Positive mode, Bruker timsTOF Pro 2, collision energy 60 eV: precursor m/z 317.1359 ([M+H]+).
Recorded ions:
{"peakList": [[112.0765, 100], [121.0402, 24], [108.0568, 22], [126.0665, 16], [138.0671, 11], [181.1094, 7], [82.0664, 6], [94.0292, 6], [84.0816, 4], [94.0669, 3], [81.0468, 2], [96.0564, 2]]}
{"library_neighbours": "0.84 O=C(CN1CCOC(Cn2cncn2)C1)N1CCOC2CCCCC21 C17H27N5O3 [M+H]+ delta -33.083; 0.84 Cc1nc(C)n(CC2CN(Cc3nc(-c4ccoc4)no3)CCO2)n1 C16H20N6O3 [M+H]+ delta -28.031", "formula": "C14H16N6O3", "smiles": "c1ncn(CC2CN(Cc3nc(-c4ccoc4)no3)CCO2)n1"}
